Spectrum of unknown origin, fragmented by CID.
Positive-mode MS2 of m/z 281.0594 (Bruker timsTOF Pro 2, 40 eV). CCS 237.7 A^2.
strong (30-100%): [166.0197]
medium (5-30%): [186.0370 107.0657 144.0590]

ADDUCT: [M+H]+
NEUTRAL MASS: 280.0518
PRECURSOR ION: C12H13N2O4S+
FRAGMENTS: 166.0197 C7H6N2OS+
FORMULA: C12H12N2O4S
RDBE: 8
GROUPS: carboxylic acid, amide, methoxy, benzene ring, thiazole
SMILES: COc1ccc2nc(NC(=O)CCC(=O)O)sc2c1
